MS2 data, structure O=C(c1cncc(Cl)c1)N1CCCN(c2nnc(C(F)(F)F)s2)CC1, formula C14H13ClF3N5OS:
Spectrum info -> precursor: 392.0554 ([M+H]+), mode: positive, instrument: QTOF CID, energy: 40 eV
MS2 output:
  372.0498, 63 [C14H13ClF2N5OS+]
  282.0467, 23
  223.0639, 34 [C11H12ClN2O+]
  210.0311, 23 [C6H7F3N3S+]
  197.0481, 27 [C9H10ClN2O+]
  139.9901, 1000 [C6H3ClNO+]
  111.9952, 399 [C5H3ClN+]
  76.0187, 28
CCS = 177.9
